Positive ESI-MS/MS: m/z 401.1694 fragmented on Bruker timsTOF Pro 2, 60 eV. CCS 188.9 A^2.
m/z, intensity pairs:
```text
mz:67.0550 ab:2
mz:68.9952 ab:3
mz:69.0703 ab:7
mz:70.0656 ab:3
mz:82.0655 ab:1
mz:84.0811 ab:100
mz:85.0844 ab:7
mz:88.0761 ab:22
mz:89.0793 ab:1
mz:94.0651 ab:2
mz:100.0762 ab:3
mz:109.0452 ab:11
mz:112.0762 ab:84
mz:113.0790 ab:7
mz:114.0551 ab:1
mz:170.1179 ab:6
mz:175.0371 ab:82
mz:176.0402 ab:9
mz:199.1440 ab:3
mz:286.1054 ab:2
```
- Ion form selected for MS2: [M+H]+
- So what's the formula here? C19H23F3N2O4
- Hydrogen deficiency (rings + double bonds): 8
- Please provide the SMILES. O=C(Cc1ccc(OC(F)(F)F)cc1)N1CCCC(C(=O)N2CCOCC2)C1
